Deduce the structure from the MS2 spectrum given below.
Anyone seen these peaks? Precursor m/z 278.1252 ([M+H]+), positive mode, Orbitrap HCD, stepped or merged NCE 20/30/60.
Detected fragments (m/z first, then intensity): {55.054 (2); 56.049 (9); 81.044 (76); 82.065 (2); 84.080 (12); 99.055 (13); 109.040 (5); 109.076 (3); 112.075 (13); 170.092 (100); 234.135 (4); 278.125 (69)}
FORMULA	C12H15N5O3
SMILES	O=C(Cc1ccn[nH]1)N1CCC(c2n[nH]c(=O)o2)CC1
